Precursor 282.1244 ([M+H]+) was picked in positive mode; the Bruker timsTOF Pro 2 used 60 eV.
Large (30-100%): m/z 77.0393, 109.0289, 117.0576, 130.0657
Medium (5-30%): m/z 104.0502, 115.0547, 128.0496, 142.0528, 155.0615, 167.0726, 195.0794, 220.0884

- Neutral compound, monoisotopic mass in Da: 281.1164
- MS2 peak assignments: 220.0884 C14H10N3+; 155.0615 C10H7N2+; 142.0528 C9H6N2+; 128.0496 C9H6N+; 109.0289 C6H5O2+; 77.0393 C6H5+
- Are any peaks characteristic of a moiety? 77.0393 = phenyl
- Which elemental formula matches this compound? C16H15N3O2
- Which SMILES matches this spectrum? Cc1ccc(C(=O)Nc2nn(-c3ccccc3)cc2C)o1
